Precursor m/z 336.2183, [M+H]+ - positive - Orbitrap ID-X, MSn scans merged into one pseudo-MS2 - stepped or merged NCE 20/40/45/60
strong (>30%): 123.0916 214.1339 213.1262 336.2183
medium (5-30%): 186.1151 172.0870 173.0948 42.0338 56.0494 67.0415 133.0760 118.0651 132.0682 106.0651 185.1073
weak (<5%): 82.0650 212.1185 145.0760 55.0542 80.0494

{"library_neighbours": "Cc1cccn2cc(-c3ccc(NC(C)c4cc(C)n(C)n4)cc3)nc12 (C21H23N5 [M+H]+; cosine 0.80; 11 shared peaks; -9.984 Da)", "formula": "C20H25N5", "precursor_ion": "C20H26N5+", "fragments": "214.1339 C13H16N3+; 213.1262 C13H15N3+; 186.1151 C12H14N2+; 173.0948 C10H11N3+; 172.0870 C10H10N3+; 123.0916 C7H11N2+; 118.0651 C8H8N+; 42.0338 C2H4N+", "smiles": "c1cc(NC(C)c2cc(C)n(C)n2)ccc1-c1cn2c(n1)CCCC2"}
